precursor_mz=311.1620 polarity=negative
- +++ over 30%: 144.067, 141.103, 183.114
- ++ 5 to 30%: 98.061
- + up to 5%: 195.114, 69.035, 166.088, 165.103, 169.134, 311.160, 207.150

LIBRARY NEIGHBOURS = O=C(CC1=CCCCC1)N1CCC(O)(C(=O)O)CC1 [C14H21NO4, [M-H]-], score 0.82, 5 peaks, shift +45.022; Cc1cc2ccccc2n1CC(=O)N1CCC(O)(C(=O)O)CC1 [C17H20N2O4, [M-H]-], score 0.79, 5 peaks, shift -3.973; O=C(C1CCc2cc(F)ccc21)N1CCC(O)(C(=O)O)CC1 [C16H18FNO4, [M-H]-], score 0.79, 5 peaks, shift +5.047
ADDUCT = [M-H]-
NEUTRAL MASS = 312.1685
FORMULA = C15H24N2O5
GROUPS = carboxylic acid; amide; alcohol; piperidine
SMILES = CC(=O)NC(C(=O)N1CCC(O)(C(=O)O)CC1)C1CCCC1
INSTRUMENT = Bruker timsTOF Pro 2
COLLISION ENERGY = 40 eV
CCS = 179.2
